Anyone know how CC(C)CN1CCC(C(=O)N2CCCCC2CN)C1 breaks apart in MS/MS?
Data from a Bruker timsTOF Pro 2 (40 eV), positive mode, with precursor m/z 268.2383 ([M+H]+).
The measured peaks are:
70.066 9 C4H8N+
84.082 9 C5H10N+
98.061 10 C5H8NO+
98.097 28 C6H12N+
126.128 16 C8H16N+
151.124 30 C9H15N2+
152.108 9 C9H14NO+
154.123 100 C9H16NO+
165.140 88 C10H17N2+
177.139 6 C11H17N2+
250.228 28 C15H28N3+
CCS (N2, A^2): 170.7
